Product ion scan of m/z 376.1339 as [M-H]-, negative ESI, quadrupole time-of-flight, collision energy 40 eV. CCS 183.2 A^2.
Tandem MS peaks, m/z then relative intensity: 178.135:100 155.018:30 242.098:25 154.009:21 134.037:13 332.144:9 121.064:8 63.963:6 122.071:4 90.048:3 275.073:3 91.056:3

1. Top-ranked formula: C18H23N3O4S
2. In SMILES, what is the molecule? Cc1ccc(C(=O)O)cc1S(=O)(=O)Nc1cnn(CC(C)C)c1C1CC1
